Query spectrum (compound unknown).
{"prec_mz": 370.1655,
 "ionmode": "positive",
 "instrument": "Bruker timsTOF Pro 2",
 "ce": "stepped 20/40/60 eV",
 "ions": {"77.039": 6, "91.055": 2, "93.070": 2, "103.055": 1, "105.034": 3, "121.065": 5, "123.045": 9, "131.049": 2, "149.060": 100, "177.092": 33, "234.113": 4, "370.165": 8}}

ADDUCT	[M+H]+
NEUTRAL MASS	369.1576
FRAGMENTS	177.092 C11H13O2+, 149.060 C9H9O2+, 123.045 C7H7O2+, 121.065 C8H9O+, 77.039 C6H5+
FORMULA	C21H23NO5
GROUPS	amide, benzene ring
SMILES	CC(C)(C(=O)NCc1ccc2c(c1)OCCO2)c1ccc2c(c1)OCCO2
NAME	2-(2,3-dihydro-1,4-benzodioxin-6-yl)-N-[(2,3-dihydro-1,4-benzodioxin-6-yl)methyl]-2-methylpropanamide
